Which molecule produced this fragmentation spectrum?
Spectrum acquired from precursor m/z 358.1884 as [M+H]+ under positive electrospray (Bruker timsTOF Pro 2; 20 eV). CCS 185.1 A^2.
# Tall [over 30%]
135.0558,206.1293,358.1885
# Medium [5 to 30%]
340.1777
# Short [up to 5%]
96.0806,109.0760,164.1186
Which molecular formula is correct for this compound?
C18H23N5O3
Predicted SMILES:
c12c(C(=O)N3CCCC(O)(Cc4nc(C5CC5)no4)C3)cnn1CCC2
